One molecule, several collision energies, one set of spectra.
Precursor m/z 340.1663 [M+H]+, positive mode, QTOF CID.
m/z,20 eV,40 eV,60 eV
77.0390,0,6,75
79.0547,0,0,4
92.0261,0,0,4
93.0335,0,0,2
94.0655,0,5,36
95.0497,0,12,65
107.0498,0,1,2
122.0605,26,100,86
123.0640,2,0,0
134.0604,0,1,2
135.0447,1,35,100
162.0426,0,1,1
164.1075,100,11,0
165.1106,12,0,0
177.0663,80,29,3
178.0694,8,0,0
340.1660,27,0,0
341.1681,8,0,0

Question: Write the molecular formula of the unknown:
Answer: C19H21N3O3
Question: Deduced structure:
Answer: c1(NCc2nnc(-c3ccccc3OC)o2)ccccc1OC(C)C
